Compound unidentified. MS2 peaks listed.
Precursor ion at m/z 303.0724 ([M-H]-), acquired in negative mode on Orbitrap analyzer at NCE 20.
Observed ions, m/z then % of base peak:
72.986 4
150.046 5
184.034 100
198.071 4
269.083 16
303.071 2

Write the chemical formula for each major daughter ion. 72.986 CHN2S-
Neutral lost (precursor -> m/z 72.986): C13H11FN2O
From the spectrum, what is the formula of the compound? C14H13FN4OS
IHD? 10
What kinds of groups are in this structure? aniline nitrogen; urea; benzene ring; aryl fluoride
Canonical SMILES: Fc1ccc(NC(=S)NNC(=O)Nc2ccccc2)cc1
Identified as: 2-{[(4-fluorophenyl)amino]carbonothioyl}-N-phenylhydrazinecarboxamide
